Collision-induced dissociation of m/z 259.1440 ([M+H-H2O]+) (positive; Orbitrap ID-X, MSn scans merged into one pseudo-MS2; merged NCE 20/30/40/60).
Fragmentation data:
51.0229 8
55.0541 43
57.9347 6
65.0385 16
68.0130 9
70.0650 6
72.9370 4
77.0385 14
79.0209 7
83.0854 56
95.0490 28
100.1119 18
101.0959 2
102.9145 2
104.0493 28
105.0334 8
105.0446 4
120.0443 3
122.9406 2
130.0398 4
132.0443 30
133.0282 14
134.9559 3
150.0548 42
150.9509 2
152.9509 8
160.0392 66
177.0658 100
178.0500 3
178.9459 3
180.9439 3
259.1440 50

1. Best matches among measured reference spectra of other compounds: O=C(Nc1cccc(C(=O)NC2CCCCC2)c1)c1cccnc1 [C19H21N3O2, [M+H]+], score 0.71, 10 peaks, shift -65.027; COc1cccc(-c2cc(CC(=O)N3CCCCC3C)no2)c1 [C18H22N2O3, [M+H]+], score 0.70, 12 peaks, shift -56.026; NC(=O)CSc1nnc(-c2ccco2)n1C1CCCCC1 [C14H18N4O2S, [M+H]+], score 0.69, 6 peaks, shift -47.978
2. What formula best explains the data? C15H20N2O3
3. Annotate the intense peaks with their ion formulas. 177.0658 C9H9N2O2+, 160.0392 C9H6NO2+, 132.0443 C8H6NO+, 83.0854 C6H11+, 55.0541 C4H7+
4. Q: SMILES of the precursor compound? CC(C)(O)C(C)(C)NC(=O)Cc1noc2ccccc12
